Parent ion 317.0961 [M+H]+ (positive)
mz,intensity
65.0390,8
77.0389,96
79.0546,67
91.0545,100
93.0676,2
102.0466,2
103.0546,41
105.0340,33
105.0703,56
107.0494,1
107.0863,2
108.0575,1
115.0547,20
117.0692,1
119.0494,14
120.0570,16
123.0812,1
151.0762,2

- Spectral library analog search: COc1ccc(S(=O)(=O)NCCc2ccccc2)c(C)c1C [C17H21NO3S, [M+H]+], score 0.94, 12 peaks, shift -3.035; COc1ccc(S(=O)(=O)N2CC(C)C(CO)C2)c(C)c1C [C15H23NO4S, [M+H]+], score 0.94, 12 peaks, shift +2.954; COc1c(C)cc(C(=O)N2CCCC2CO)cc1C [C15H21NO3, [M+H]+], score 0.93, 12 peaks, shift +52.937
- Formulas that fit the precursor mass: C16H16N2O3S (+2.1 ppm), C14H21O4PS (-3.1 ppm), C14H18FO5P (+3.9 ppm), C11H16F4N2O2S (+6.2 ppm), C10H21ClN2O5S (+9.0 ppm); 64 CHNOPSFCl formulas within 10 ppm
- Give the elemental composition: C16H16N2O3S
- Detected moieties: methoxy; benzene ring; imidazole
- Output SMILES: COc1ccc(S(=O)(=O)n2cnc3ccccc32)c(C)c1C
- Which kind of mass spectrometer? Bruker timsTOF Pro 2
- Energy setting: 60 eV
- CCS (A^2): 169.1
